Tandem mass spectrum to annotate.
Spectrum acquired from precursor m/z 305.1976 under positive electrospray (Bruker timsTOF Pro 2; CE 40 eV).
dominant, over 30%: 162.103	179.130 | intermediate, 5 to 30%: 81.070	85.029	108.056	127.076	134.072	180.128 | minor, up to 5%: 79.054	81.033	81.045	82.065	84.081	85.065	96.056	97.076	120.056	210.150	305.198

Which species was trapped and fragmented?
[M+H]+
Which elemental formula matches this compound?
C16H24N4O2
Canonical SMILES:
O=C(CCC1CCCO1)NC1CCCN(c2cccnn2)C1
